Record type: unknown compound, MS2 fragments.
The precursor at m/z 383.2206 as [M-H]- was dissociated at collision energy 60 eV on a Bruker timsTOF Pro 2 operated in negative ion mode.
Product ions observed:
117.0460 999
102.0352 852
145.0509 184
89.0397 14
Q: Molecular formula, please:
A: C20H28N6O2
Q: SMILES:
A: c1(-c2nnn(CC(=O)NC(C)C3(N4CCOCC4)CCCC3)n2)ccccc1
